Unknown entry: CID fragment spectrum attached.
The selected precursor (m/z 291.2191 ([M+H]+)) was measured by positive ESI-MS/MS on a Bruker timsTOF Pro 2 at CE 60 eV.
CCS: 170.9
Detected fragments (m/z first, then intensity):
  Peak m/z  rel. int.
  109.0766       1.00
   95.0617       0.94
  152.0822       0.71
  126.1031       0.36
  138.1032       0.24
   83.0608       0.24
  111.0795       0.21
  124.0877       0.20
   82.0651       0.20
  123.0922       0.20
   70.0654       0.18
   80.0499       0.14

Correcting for [M+H]+, the parent compound comes out at 291.2191 - 1.0073 = 290.2118 Da.
10 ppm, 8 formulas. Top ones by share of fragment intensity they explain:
C13H27FN4O2 +0.1 ppm, 46%
C14H31N2O2P -1.7 ppm, 34%
C16H26N4O +4.0 ppm, 80%
C9H23FN10 +9.3 ppm, 64%
In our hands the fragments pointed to C16H26N4O: +4.0 ppm, RDBE 6.
Fragment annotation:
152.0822 C7H10N3O+, loss of C9H17N
138.1032 C7H12N3+, loss of C9H15NO
126.1031 C6H12N3+, loss of C10H15NO
124.0877 C6H10N3+, loss of C10H17NO
111.0795 C7H11O+, loss of C9H16N4
109.0766 C6H9N2+, loss of C10H18N2O
95.0617 C5H7N2+, loss of C11H20N2O
83.0608 C4H7N2+, loss of C12H20N2O
82.0651 C5H8N+, loss of C11H19N3O
Final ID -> Cc1nn(C)c(C)c1NC(=O)CN(C1CCCC1)C1CC1 | C16H26N4O
